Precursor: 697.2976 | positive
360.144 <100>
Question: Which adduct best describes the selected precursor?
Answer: [2M+Na]+
Question: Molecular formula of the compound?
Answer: C18H19N5O2
Question: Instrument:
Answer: Bruker timsTOF Pro 2
Question: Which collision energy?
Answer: 20 eV
Question: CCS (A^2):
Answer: 272.7
